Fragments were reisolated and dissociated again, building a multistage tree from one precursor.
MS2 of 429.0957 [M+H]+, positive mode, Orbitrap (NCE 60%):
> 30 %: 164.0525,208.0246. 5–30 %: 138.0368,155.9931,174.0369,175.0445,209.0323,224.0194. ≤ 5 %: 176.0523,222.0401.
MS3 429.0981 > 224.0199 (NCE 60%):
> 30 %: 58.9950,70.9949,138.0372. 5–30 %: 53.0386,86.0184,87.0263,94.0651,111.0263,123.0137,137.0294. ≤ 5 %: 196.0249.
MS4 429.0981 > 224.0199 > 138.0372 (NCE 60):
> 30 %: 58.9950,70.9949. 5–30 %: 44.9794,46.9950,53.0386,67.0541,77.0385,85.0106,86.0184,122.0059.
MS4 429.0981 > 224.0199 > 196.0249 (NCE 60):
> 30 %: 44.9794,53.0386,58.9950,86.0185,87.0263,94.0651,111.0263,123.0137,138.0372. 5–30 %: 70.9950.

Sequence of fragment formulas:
C18H25N2O4S3+ -(C8H15NO3S)-> C10H10NOS2+ -(CO)-> C9H10NS2+
{"formula": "C18H24N2O4S3", "name": "ETHYL 1-{[5-(4,5-DIMETHYL-1,3-THIAZOL-2-YL)-2-METHYLTHIOPHEN-3-YL]SULFONYL}PIPERIDINE-3-CARBOXYLATE", "smiles": "CCOC(=O)C1CCCN(S(=O)(=O)c2cc(-c3nc(C)c(C)s3)sc2C)C1"}
